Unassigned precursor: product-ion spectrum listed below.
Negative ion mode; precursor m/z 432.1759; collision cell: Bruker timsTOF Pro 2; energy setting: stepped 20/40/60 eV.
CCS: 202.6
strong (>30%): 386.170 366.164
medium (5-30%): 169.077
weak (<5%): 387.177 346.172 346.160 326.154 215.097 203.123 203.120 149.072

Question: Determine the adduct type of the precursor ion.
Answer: [M+HCOO]-
Question: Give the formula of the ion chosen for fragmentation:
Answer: C19H25F3N3O5-
Question: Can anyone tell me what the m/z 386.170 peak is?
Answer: C18H23F3N3O3-
Question: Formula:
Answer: C18H24F3N3O3
Question: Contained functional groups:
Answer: amide, tertiary amine, piperidine, furan, trifluoromethyl
Question: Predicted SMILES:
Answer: O=C(NC1CCN(C(=O)c2ccco2)CC1)C1CCCN(CC(F)(F)F)C1
